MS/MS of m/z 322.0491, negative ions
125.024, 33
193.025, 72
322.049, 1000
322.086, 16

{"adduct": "[M-H]-", "candidate_formulas": "C14H14FN3OS2 (+0.4 ppm), C8H20Cl2N3O4P (-1.5 ppm), C13H13N3O5S (-3.8 ppm); 38 CHNOPSFCl formulas within 5 ppm", "formula": "C13H13N3O5S", "name": "5-methoxy-4-oxo-N-(5-tetrahydro-2-furanyl-1,3,4-thiadiazol-2-yl)-4H-pyran-2-carboxamide", "smiles": "COc1coc(C(=O)Nc2nnc(C3CCCO3)s2)cc1=O", "instrument": "Orbitrap ID-X", "collision_energy": "NCE 20"}
